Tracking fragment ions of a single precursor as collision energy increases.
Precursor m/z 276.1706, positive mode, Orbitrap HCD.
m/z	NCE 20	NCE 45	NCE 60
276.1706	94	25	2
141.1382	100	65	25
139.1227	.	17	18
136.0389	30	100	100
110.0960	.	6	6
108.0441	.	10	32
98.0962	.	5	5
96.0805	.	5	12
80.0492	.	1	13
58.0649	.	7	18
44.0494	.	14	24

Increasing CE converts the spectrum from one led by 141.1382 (C8H17N2+) to one led by 136.0389 (C7H6NO2+).
State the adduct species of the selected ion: [M+H]+
Which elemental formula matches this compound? C15H21N3O2
Tentative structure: CN1CC2CN(C(=O)Cc3cncc(O)c3)CC2(C)C1
